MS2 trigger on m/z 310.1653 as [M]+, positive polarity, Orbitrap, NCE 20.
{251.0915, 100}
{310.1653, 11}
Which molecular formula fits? C16H24NO5+. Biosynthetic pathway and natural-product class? Shikimates and Phenylpropanoids > Phenylpropanoids (C6-C3) > Cinnamic acids and derivatives. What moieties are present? ester, phenol, methoxy, quaternary ammonium, benzene ring. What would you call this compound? sinapine iodide. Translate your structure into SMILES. COc1cc(C=CC(=O)OCC[N+](C)(C)C)cc(OC)c1O. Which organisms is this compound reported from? Arabidopsis thaliana, Brassica napus, Isatis quadrialata, Brassica rapa, among others.
